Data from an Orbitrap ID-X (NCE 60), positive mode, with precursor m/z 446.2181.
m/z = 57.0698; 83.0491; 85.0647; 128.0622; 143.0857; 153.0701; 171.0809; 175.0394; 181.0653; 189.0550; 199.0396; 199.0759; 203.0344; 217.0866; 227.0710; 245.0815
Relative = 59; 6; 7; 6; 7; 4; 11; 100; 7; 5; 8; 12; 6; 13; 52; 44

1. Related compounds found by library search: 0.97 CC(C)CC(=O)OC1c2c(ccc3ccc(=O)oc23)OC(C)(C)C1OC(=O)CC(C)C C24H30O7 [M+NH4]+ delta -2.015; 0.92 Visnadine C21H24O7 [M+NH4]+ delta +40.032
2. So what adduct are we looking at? [M+NH4]+
3. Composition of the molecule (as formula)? C24H28O7
4. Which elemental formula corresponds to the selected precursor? C24H32NO7+
5. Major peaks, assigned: 227.0710 C14H11O3+; 175.0394 C10H7O3+; 57.0698 C4H9+
6. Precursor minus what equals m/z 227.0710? C10H21NO4
7. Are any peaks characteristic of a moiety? 57.0698 = butyl cation
8. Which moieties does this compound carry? ester; benzene ring
9. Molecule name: [8,8-dimethyl-10-(3-methylbut-2-enoyloxy)-2-oxo-9,10-dihydropyrano[2,3-f]chromen-9-yl] 3-methylbutanoate
10. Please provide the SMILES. CC(C)=CC(=O)OC1c2c(ccc3ccc(=O)oc23)OC(C)(C)C1OC(=O)CC(C)C
11. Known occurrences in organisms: Glehnia littoralis
